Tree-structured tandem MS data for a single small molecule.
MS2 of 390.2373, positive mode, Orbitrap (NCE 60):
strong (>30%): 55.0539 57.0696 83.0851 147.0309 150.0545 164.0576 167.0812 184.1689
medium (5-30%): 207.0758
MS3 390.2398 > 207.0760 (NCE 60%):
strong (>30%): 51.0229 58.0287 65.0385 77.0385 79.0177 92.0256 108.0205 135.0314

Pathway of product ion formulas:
C21H32N3O4+ -(C11H21NO)-> C10H11N2O3+
Question: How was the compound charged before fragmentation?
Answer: [M+H]+
Question: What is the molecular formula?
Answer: C21H31N3O4
Question: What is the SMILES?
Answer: COc1cc(C=NNC(=O)C2CCC(C(C)(C)C)CC2)ccc1OCC(N)=O
